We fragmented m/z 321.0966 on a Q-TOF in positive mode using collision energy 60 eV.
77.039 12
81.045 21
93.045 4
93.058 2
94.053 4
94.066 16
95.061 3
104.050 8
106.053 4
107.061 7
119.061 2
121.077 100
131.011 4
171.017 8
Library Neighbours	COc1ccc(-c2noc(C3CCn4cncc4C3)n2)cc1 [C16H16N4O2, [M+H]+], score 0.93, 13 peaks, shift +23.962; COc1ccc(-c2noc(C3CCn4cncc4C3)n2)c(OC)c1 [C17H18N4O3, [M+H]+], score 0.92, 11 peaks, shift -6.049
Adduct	[M+H]+
Formula	C15H11F3N4O
Diagnostic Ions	77.039 = phenyl
Groups	benzene ring; imidazole; aryl fluoride
Smiles	Fc1cc(-c2noc(C3CCn4cncc4C3)n2)cc(F)c1F
